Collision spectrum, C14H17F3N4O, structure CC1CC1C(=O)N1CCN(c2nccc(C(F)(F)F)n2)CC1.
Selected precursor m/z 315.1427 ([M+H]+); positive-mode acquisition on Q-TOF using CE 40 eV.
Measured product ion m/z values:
s (30-100%): 83.049, 190.060. m (5-30%): 216.075, 233.102. w (0-5%): 170.054, 217.072.
CCS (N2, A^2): 172.3
